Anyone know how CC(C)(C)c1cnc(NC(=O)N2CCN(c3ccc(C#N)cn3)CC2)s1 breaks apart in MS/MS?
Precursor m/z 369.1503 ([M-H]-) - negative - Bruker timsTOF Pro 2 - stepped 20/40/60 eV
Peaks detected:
97.993 4
118.041 26
131.049 6
132.056 3
155.065 30
187.099 100
369.150 79
Collision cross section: 215.7
